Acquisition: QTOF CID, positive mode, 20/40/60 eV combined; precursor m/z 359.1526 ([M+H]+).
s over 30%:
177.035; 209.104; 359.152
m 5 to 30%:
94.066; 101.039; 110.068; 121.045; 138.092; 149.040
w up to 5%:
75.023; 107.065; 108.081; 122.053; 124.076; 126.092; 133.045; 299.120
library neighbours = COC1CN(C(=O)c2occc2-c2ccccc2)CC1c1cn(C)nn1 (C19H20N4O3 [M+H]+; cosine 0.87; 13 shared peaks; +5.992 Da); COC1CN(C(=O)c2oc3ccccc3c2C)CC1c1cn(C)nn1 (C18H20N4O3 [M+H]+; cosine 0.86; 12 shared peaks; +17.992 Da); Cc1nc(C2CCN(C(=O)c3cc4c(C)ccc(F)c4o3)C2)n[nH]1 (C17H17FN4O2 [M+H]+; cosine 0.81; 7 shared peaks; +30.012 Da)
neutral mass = 358.1441
candidate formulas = C18H19FN4O3 (+3.4 ppm), C14H18N10S (+4.6 ppm), C21H26OS2 (+7.9 ppm), C10H27ClN8S2 (-9.9 ppm); 78 CHNOPSFCl formulas within 10 ppm
formula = C18H19FN4O3
smiles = COC1CN(C(=O)c2oc3ccc(F)cc3c2C)CC1c1cn(C)nn1
